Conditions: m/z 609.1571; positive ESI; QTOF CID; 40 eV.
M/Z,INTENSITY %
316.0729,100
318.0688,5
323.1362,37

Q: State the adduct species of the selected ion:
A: [2M+Na]+
Q: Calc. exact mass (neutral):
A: 293.0834
Q: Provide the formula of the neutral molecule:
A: C13H15N3O3S
